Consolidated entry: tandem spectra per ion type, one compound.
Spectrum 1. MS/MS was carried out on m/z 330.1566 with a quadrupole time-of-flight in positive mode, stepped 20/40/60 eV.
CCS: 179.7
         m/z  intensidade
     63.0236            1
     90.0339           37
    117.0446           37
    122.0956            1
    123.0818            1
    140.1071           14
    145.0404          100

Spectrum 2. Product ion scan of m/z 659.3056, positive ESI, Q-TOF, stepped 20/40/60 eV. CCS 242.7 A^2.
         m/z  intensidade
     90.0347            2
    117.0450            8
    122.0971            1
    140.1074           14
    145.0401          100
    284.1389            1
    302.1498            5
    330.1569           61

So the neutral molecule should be 329.1493 from 330.1566 as [M+H]+; 329.1492 from 659.3056 as [2M+H]+.
Which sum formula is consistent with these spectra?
C16H19N5O3
Assign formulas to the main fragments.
from the [2M+H]+ precursor, 330.1569 C16H20N5O3+; 140.1074 C8H14NO+
Can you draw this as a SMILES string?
O=C(O)CCC1CCCCN1C(=O)c1cccc(-n2cnnn2)c1
